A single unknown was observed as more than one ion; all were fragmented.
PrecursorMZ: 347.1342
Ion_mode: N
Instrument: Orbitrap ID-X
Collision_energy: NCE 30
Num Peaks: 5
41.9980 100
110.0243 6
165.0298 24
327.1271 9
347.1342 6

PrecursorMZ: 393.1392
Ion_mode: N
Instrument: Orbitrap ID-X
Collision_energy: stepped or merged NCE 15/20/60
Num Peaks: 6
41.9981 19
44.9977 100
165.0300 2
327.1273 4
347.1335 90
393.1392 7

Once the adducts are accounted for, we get 348.1415 from 347.1342 as [M-H]-, 348.1410 from 393.1392 as [M+HCOO]-.
Q: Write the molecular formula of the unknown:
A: C14H19F3N4O3
Q: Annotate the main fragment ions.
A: from the [M+HCOO]- precursor, 347.1335 C14H18F3N4O3-; 327.1273 C14H17F2N4O3-; 41.9981 CNO-
Q: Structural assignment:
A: C(N1CCN(C(=O)NCc2ccc(C(N)=O)o2)CC1C)C(F)(F)F
Q: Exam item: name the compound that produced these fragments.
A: N-[(5-carbamoylfuran-2-yl)methyl]-3-methyl-4-(2,2,2-trifluoroethyl)piperazine-1-carboxamide
